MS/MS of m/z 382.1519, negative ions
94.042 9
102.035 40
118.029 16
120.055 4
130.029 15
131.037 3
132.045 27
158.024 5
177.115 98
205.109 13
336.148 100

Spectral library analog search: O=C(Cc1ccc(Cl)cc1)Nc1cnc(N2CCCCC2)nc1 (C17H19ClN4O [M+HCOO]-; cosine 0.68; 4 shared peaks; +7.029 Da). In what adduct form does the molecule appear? [M+HCOO]-. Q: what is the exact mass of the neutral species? 337.1539. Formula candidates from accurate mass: C18H19N5O2 (-0.5 ppm), C10H23N7O4S (+1.4 ppm), C13H20ClN9 (+2.0 ppm), C17H24ClN3O2 (-6.0 ppm), C11H24N5O5P (+6.5 ppm); 34 CHNOPSFCl formulas within 10 ppm. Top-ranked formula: C18H19N5O2. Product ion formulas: 336.148 C18H18N5O2-; 177.115 C9H13N4-; 132.045 C8H6NO-; 118.029 C7H4NO-; 102.035 C7H4N-. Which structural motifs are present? amide, nitrile, benzene ring, piperidine. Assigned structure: N#Cc1ccc(OCC(=O)N2CCC(Nc3cccnn3)CC2)cc1. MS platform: Bruker timsTOF Pro 2. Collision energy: stepped 20/40/60 eV. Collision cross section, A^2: 194.0.
